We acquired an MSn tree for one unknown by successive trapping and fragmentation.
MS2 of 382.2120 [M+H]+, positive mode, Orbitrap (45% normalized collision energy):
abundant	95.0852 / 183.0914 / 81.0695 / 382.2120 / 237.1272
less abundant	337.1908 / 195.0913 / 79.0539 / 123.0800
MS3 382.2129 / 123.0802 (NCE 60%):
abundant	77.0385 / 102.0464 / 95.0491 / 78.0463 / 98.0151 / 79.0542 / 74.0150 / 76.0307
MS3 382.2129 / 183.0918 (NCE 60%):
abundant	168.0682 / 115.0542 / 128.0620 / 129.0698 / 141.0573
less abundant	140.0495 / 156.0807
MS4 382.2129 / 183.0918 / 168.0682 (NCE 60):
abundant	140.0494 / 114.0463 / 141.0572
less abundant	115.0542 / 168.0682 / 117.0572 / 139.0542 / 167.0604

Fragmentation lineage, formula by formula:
C22H28N3O3+, minus C14H17N3O2 gives C8H11O+
C22H28N3O3+, minus C10H17NO3 gives C12H11N2+, minus CH3 gives C11H8N2+
What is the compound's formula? C22H27N3O3
In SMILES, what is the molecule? COC(=O)CC1CCC(c2ccc(-c3nc(C(N)=O)c(C)nc3C)cc2)CC1
